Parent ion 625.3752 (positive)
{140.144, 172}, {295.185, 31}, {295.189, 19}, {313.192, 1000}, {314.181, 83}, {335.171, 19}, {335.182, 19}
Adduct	[2M+H]+
Formula	C19H24N2O2
Precursor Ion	C38H49N4O4+
Fragments	313.192 C19H25N2O2+, 140.144 C9H18N+
Name	[1-(isoquinoline-1-carbonyl)-2-(2-methylpropyl)pyrrolidin-2-yl]methanol
Smiles	c1cnc(C(=O)N2CCCC2(CO)CC(C)C)c2ccccc12
Instrument	Bruker timsTOF Pro 2
Collision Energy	20 eV
Ccs	245.8
